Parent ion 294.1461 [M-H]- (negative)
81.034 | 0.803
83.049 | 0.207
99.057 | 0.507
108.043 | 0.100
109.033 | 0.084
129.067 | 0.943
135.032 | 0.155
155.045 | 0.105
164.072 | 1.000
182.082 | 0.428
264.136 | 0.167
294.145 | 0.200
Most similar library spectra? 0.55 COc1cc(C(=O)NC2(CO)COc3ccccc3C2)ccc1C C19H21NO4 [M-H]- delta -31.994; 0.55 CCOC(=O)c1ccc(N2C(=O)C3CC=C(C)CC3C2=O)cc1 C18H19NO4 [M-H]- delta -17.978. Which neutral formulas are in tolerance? C14H21N3O4 (+0.6 ppm), C15H22FN3S (+5.2 ppm), C14H24ClF2NO (+6.5 ppm); 19 CHNOPSFCl formulas within 10 ppm. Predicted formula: C14H21N3O4. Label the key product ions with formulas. 164.072 C9H10NO2-; 129.067 C5H9N2O2-; 99.057 C4H7N2O-; 83.049 C5H7O-; 81.034 C5H5O-. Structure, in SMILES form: CCc1noc(CC)c1CC(=O)N1CCOCC1C(N)=O. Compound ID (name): 4-[2-(3,5-diethyl-1,2-oxazol-4-yl)acetyl]morpholine-3-carboxamide. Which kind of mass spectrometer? Bruker timsTOF Pro 2. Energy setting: 20 eV. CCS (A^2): 170.1.
